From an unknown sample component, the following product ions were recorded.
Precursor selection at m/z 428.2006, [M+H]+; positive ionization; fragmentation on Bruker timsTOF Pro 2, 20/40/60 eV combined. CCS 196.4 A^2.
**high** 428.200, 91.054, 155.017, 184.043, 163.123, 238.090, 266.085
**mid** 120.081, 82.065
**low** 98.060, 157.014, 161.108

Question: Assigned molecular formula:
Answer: C23H29N3O3S
Question: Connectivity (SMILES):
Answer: Cc1ccc(S(=O)(=O)N2CCC(C(=O)N3CCN(c4ccccc4)CC3)CC2)cc1
